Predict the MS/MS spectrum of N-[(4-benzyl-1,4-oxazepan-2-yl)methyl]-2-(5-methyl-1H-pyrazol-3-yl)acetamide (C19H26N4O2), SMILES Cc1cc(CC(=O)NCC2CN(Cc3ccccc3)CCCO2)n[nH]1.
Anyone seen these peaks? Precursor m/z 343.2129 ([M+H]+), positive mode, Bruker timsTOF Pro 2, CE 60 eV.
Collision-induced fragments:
<peaks>
m=91.055;h=100.0
m=95.061;h=19.8
m=123.056;h=5.7
</peaks>
CCS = 181.3
